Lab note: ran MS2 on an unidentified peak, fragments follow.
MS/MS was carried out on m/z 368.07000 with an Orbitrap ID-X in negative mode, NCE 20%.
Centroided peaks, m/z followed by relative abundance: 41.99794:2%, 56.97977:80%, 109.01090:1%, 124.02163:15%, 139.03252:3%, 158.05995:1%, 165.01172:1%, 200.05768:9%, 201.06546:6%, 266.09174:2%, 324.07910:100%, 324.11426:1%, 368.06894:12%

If [M-H]- is correct, the neutral compound is 368.07000 + 1.0073 = 369.0773 Da.
Filtering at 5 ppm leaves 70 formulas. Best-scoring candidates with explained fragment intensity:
C10H19N5O6S2 -1.1 ppm, 95%
C15H19ClF3NO2S -1.2 ppm, 99%
C18H15N3O4S -2.8 ppm, 99%
Equal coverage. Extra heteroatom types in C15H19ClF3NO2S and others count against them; C18H15N3O4S stands (-2.8 ppm, RDBE 13).
Top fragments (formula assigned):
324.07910 C17H14N3O2S-, loss of carbon dioxide (CO2)
201.06546 C11H9N2O2-, loss of C7H5NO2S
200.05768 C11H8N2O2-, loss of C7H6NO2S
139.03252 C6H7N2S-, loss of C12H7NO4
124.02163 C6H6NS-, loss of C12H8N2O4
Explained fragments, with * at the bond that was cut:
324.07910 *c1ccc(C(C)=NNC(=O)c2c(-c3ccccc3)noc2C)s1
201.06546 *NC(=O)c1c(-c2ccccc2)noc1C
200.05768 *NC(=O)c1c(-c2ccccc2)noc1C
139.03252 *NN=C(C)c1ccc(*)s1
Spectrum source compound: CC(=NNC(=O)c1c(-c2ccccc2)noc1C)c1ccc(C(=O)O)s1, C18H15N3O4S.
